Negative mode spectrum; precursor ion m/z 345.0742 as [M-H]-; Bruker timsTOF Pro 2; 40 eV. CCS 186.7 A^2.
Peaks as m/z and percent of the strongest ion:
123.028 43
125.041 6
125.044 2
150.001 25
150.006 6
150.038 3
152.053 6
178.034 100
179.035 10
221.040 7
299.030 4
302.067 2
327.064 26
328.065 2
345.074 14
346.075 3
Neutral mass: 346.0810. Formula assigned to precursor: C17H17N2O2S2-. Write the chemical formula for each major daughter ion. 327.064 C17H15N2OS2-; 178.034 C9H8NOS-; 123.028 C7H7S-. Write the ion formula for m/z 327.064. C17H15N2OS2-. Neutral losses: H2O (water) to 327.064. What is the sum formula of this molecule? C17H18N2O2S2. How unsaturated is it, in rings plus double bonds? 10. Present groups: amide; thiophene. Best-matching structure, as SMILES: NC(=O)c1c(NC(=O)c2cc3c(s2)CCC3)sc2c1CCCC2. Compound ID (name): 2-{4H,5H,6H-cyclopenta[b]thiophene-2-amido}-4,5,6,7-tetrahydro-1-benzothiophene-3-carboxamide.
